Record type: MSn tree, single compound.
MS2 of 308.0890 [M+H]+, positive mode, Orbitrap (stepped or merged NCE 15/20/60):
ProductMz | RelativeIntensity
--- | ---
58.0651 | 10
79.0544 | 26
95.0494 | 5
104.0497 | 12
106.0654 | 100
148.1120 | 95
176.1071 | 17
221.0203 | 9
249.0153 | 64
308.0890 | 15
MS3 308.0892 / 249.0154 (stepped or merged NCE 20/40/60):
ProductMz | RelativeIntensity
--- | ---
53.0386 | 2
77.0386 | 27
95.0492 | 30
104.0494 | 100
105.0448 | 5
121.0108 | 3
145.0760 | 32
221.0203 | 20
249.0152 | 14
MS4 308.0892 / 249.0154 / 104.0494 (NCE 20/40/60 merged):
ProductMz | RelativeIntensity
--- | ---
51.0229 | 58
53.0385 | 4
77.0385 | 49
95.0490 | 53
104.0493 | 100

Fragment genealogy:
C14H18N3OS2+, minus C3H9N gives C11H9N2OS2+, minus C4H3NOS2 gives C7H6N+
formula	C14H17N3OS2
smiles	Cc1nnc(SC(C(=O)NC(C)C)c2ccccc2)s1
